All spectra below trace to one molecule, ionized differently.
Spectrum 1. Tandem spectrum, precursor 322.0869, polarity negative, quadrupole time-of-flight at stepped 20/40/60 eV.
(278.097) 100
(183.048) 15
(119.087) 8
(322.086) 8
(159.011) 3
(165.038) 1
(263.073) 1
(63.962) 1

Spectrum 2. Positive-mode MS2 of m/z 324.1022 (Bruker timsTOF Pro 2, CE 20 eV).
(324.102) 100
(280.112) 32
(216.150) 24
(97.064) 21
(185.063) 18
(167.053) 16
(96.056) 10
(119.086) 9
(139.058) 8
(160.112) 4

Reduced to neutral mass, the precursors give 323.0942 from 322.0869 as [M-H]-; 323.0949 from 324.1022 as [M+H]+.
{"formula": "C14H17N3O4S", "fragments": "from the [M-H]- precursor, 278.097 C13H16N3O2S-; 183.048 C9H11O2S-; 119.087 C9H11-", "smiles": "Cc1cc(C)c(S(=O)(=O)Nc2cnn(C)c2C(=O)O)c(C)c1"}
